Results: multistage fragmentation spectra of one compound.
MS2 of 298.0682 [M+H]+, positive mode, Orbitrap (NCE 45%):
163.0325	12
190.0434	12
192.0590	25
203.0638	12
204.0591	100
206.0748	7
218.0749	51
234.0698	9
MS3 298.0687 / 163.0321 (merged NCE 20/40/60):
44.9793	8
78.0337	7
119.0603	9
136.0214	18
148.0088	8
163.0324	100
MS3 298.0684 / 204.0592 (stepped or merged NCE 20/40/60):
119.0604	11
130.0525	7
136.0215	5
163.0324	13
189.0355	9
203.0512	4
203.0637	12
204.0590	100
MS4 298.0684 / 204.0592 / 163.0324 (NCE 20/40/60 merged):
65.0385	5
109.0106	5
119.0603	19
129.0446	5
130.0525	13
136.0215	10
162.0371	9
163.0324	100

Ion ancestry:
C12H16N3O2S2+, minus C4H9NO2S gives C8H7N2S+
C12H16N3O2S2+, minus C2H6O2S gives C10H10N3S+, minus C2H3N gives C8H7N2S+
- Give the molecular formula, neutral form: C12H15N3O2S2
- Top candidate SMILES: O=S(C)(=O)C1CN(c2nc(C)nc3scc(C)c23)C1
